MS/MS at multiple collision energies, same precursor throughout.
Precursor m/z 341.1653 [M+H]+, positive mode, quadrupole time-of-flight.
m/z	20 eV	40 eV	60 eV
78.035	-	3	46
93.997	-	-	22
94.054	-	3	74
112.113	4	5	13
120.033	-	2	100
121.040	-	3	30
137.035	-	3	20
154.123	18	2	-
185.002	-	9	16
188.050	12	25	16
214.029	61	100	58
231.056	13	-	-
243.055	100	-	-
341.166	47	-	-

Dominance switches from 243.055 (C8H11N4O3S+) to 120.033 (C6H4N2O+) across the collision energy range.
Formula	C15H24N4O3S
Smiles	CNS(=O)(=O)c1ccc(NC(=O)N2CC(C)(C)C2C(C)C)nc1
